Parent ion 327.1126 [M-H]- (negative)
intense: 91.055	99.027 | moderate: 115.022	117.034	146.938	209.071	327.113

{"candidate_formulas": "C15H27Cl2FS (+1.3 ppm), C11H14F2N8O2 (-2.7 ppm), C13H23ClF2N2OS (+3.4 ppm), C21H16N2O2 (-4.0 ppm); 29 CHNOPSFCl formulas within 5 ppm", "formula": "C21H16N2O2", "fragments": "209.071 C13H9N2O-, 117.034 C8H5O-, 91.055 C7H7-", "rdbe": "15", "smiles": "O=C(Cc1ccccc1)Nc1cccc(-c2nc3ccccc3o2)c1", "instrument": "Orbitrap ID-X", "collision_energy": "NCE 30%"}
